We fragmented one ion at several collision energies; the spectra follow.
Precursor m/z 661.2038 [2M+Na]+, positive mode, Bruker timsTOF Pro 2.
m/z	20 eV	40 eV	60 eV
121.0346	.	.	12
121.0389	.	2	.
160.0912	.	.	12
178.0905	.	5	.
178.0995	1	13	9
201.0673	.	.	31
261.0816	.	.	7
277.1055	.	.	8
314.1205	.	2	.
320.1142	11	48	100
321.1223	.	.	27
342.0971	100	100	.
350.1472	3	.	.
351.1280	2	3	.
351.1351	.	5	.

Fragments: 342.0971 C17H13N5NaO2+
Formula: C17H13N5O2
Smiles: Cc1noc2nc(C3CC3)cc(-c3nc(-c4ccccn4)no3)c12
